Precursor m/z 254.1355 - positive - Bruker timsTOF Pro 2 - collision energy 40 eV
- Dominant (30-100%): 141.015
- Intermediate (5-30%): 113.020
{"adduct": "[M+H-H2O]+", "formula": "C14H19F2NO2", "precursor_ion": "C14H18F2NO+", "fragments": "141.015 C7H3F2O+, 113.020 C6H3F2+", "smiles": "C(C)(C)(C)C(CCO)NC(=O)c1ccc(F)c(F)c1"}
